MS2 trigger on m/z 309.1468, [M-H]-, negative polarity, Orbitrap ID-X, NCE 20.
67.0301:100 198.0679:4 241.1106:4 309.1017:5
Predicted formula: C16H18N6O. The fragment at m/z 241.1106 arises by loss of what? C3H4N2. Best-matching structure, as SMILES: n1ccn(Cc2ccc(NC(=O)Nc3cc(C)n(C)n3)cc2)c1.
